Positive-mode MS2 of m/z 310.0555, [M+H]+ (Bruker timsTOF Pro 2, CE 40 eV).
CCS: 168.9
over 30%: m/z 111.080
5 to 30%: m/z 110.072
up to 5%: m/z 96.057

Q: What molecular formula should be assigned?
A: C13H16BrN3O
Q: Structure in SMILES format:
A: Cc1cc(OCc2nnc(C)n2C)cc(C)c1Br
